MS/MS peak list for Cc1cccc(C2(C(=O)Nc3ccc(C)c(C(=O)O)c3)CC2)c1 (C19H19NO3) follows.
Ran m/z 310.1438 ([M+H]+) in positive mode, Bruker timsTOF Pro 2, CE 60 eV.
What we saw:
Abundant, >30%: [91.054 [C7H7+] 115.054 [C9H7+] 116.062 [C9H8+]]
Less abundant, 5-30%: [77.038 [C6H5+] 104.050 [C7H6N+] 105.070 [C8H9+] 129.070 [C10H9+] 131.086 [C10H11+]]
